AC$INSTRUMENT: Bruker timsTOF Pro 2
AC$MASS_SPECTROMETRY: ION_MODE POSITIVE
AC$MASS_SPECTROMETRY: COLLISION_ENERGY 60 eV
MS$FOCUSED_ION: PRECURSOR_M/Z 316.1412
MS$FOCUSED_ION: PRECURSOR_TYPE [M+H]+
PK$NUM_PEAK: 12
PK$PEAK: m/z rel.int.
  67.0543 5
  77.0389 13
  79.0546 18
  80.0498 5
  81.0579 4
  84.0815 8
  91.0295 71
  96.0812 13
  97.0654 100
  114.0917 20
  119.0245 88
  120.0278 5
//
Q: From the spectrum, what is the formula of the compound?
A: C15H17N5O3
Q: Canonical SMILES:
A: Cc1noc(C(NC(=O)c2ccc(C#N)[nH]2)C2CCOCC2)n1
